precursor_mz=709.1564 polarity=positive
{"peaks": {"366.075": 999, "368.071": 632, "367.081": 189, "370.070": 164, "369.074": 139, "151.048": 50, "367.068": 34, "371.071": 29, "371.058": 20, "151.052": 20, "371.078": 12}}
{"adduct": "[2M+Na]+", "neutral_mass": "343.0854", "formula": "C15H19Cl2N3O2", "fragments": "151.048 C5H8N2NaO2+", "rdbe": "7", "groups": "amide, urea, benzene ring, pyrrolidine, aryl chloride", "name": "2-{[2-(3,4-dichlorophenyl)pyrrolidine-1-carbonyl]amino}-N,N-dimethylacetamide", "smiles": "CN(C)C(=O)CNC(=O)N1CCCC1c1ccc(Cl)c(Cl)c1", "instrument": "Bruker timsTOF Pro 2", "collision_energy": "stepped 20/40/60 eV", "ccs": "247.7"}
